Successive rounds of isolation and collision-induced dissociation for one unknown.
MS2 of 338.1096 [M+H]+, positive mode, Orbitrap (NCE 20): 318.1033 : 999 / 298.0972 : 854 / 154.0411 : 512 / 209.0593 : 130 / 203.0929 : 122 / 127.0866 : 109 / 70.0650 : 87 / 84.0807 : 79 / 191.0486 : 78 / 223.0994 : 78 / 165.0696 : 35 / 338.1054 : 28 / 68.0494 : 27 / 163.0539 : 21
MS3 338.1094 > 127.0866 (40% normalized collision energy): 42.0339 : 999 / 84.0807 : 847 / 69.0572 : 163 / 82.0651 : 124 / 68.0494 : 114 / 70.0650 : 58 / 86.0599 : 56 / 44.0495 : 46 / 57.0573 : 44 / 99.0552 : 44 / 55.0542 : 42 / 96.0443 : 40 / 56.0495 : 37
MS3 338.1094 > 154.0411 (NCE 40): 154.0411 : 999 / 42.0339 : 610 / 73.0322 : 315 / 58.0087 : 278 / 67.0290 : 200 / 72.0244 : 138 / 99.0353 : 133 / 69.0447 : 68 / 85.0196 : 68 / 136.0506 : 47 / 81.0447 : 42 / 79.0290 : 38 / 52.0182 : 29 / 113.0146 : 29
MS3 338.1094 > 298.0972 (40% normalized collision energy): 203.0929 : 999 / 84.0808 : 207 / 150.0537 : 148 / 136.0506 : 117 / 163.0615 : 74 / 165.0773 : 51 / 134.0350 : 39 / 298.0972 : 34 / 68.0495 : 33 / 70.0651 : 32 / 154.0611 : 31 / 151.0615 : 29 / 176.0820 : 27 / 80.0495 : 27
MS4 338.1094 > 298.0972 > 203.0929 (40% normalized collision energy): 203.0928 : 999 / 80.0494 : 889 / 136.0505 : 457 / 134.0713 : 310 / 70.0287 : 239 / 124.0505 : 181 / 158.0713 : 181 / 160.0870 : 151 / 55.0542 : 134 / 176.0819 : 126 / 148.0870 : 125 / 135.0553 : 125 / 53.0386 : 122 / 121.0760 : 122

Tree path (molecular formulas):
C11H18F2N5O3S+ -(C5H13FN2O2S)-> C6H5FN3O+
C11H18F2N5O3S+ -(F2H2)-> C11H16N5O3S+ -(CH5NO2S)-> C10H11N4O+
1. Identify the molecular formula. C11H17F2N5O3S
2. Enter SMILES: n1cc(NC(=O)N2CCC(S(=O)(=O)NC)C2)c(C(F)F)n1C
